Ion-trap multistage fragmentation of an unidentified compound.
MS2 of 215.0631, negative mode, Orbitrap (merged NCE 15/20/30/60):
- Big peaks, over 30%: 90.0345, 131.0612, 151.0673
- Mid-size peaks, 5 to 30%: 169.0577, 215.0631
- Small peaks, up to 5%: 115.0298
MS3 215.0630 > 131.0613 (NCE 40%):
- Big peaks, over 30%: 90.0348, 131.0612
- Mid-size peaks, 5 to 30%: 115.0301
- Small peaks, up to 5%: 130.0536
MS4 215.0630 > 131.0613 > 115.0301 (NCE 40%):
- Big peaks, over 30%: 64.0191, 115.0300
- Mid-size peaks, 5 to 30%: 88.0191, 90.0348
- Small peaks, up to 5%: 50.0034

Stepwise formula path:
C9H9F2N2O2- -(CH2F2O2)-> C8H7N2- -(CH4)-> C7H3N2-
Adduct: [M-H]-
Formula: C9H10F2N2O2
Smiles: O=C(O)Cn1nc(C(F)F)c2c1CCC2
